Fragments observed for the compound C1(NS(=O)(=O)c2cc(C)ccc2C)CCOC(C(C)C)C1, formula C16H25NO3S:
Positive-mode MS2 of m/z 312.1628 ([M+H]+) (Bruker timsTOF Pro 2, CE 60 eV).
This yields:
67.054 (86) (C5H7+), 71.049 (13) (C4H7O+), 77.039 (43) (C6H5+), 79.054 (100) (C6H7+), 81.070 (69) (C6H9+), 91.054 (25) (C7H7+), 103.055 (29) (C8H7+), 105.070 (81) (C8H9+)
